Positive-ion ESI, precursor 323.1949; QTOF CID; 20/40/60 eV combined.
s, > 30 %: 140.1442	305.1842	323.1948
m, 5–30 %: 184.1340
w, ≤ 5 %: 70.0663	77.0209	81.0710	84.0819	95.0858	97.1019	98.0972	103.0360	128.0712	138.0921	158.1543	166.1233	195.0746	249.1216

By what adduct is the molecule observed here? [M+H]+. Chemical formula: C15H25F3N2O2. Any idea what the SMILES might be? CC(C)(C)C1CCN(C(=O)NC(C2CC2)C(F)(F)F)CC1O. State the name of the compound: 4-tert-butyl-N-(1-cyclopropyl-2,2,2-trifluoroethyl)-3-hydroxypiperidine-1-carboxamide.
